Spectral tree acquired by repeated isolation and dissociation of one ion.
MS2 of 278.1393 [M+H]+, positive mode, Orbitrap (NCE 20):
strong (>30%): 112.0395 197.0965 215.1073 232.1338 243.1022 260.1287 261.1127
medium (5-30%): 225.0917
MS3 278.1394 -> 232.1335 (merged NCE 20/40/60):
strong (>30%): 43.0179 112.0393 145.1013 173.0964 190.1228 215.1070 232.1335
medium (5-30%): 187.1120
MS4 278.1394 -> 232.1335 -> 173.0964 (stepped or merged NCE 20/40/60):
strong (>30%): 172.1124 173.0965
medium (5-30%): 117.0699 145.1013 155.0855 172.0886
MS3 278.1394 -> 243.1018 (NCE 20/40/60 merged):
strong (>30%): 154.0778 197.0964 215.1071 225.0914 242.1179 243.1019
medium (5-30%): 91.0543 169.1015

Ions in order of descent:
C15H20NO4+ -(CH2O2)-> C14H18NO2+ -(C2H5NO)-> C12H13O+
C15H20NO4+ -(H5NO)-> C15H15O3+
Which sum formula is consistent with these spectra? C15H19NO4
Class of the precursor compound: Prenol lipids / Terpene lactones
Assigned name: Pinthunamide
Structural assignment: CC(=CC(=O)CC12C(=O)OC3(C)CCC1CC32)C(N)=O
